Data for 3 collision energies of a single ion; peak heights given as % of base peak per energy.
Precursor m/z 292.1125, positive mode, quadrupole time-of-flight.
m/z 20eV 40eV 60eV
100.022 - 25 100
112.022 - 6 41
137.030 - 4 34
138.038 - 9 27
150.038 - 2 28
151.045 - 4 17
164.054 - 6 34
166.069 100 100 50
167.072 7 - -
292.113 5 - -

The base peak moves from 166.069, C9H12NS+, at the lowest energy to 100.022, C4H6NS+, at the highest.
ADDUCT	[M+H]+
FORMULA	C14H17N3O2S
NAME	3-methyl-N-[1-(4-methyl-1,3-thiazol-2-yl)cyclopentyl]-1,2-oxazole-5-carboxamide
SMILES	o1nc(C)cc1C(=O)NC1(c2nc(C)cs2)CCCC1
